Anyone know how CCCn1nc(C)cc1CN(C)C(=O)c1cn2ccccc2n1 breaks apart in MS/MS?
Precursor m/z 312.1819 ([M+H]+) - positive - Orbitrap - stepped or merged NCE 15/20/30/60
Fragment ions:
41.0384 30
81.0569 33
95.0599 203
96.0803 26
97.0756 44
109.0756 128
110.0596 45
123.0912 43
135.0913 126
137.1068 999
163.0498 31
312.1818 65
